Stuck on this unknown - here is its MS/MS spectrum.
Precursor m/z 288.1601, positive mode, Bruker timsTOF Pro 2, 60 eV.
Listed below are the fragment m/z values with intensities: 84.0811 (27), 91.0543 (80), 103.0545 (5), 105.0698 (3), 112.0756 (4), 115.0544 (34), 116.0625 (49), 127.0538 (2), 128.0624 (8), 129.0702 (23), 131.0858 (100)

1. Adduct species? [M+H]+
2. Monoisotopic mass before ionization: 287.1521
3. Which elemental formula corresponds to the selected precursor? C17H22NO3+
4. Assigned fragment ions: 131.0858 C10H11+; 116.0625 C9H8+; 91.0543 C7H7+
5. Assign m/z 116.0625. C9H8+
6. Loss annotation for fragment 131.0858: C7H11NO3
7. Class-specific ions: 91.0543 = benzyl/tropylium; 84.0811 = tetrahydropyridinium (piperidine type)
8. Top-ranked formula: C17H21NO3
9. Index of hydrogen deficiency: 8
10. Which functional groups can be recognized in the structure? carboxylic acid; amide; benzene ring; piperidine
11. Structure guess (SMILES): O=C(O)C1CCCN(C(=O)Cc2ccc3c(c2)CCC3)C1
12. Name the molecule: 1-[2-(2,3-dihydro-1H-inden-5-yl)acetyl]piperidine-3-carboxylic acid
